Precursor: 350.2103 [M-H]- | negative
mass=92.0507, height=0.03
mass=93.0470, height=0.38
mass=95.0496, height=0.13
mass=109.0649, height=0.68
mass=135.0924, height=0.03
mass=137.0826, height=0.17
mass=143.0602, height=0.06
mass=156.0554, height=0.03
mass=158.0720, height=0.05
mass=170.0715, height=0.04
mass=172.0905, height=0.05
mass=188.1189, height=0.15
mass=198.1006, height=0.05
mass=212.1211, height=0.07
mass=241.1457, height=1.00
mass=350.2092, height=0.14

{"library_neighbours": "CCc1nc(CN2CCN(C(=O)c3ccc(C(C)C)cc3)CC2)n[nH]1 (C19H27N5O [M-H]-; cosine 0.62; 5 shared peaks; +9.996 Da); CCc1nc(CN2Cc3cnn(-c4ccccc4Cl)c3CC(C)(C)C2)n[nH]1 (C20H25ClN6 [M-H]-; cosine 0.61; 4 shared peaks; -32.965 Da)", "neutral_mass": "351.2171", "candidate_formulas": "C16H34NO5P (+0.3 ppm), C19H25N7 (+1.2 ppm), C18H30ClN5 (-4.0 ppm), C13H27F2N7O2 (-5.3 ppm), C19H30FN3S (+8.9 ppm); 27 CHNOPSFCl formulas within 10 ppm", "formula": "C19H25N7", "smiles": "CCc1nc(CN2Cc3cnn(-c4ccncc4)c3CC(C)(C)C2)n[nH]1", "instrument": "Bruker timsTOF Pro 2", "collision_energy": "40 eV", "ccs": "194.3"}
